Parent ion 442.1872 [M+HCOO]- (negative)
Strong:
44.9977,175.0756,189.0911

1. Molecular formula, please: C23H27NO5
2. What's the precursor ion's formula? C24H28NO7-
3. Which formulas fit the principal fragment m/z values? 175.0756 C11H11O2-, 44.9977 CHO2-
4. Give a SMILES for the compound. CCOC(=O)c1ccc(NC(=O)C2(c3ccc(OC)c(OC)c3)CCCC2)cc1
5. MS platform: Orbitrap ID-X
6. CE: 60% (normalized)
